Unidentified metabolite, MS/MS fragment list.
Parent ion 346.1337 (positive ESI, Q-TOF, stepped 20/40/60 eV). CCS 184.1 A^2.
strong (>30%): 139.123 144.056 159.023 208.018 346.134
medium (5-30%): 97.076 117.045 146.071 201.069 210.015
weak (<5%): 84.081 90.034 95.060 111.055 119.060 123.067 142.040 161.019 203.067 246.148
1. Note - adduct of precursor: [M+H]+
2. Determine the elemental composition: C16H19N5O2S
3. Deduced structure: Cc1nn(C(C)C)c(C)c1S(=O)(=O)Nc1ccnc2cccnc12
